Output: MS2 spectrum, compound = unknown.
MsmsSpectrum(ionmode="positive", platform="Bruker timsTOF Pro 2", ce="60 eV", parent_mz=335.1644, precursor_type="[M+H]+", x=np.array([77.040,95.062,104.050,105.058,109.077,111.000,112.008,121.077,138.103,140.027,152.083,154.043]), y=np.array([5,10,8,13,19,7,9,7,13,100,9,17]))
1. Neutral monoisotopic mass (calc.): 334.1560
2. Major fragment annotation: 154.043 C8H9ClN+; 152.083 C7H10N3O+; 140.027 C7H7ClN+; 138.103 C7H12N3+; 112.008 C6H5Cl+; 109.077 C6H9N2+; 105.058 C7H7N+; 95.062 C5H7N2+
3. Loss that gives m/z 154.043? C9H15N3O
4. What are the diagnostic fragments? 77.040 = phenyl
5. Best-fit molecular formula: C17H23ClN4O
6. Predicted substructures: amide; aniline nitrogen; benzene ring; pyrazole; aryl chloride
7. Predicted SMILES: C(C)CN(CC(=O)Nc1c(C)nn(C)c1C)c1ccc(Cl)cc1
